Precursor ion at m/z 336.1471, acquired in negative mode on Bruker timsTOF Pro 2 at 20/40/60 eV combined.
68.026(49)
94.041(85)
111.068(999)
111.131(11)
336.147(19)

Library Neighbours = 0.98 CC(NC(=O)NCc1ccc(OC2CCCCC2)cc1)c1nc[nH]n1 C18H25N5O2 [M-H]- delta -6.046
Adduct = [M-H]-
Candidate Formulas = C18H19N5O2 (+1.5 ppm), C17H24ClN3O2 (-3.9 ppm), C14H27NO6S (-4.5 ppm); 38 CHNOPSFCl formulas within 10 ppm
Formula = C18H19N5O2
Fragments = 111.068 C4H7N4-; 94.041 C4H4N3-; 68.026 C2H2N3-
Smiles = c1cc(CNC(=O)NC(C)c2nc[nH]n2)ccc1Oc1ccccc1
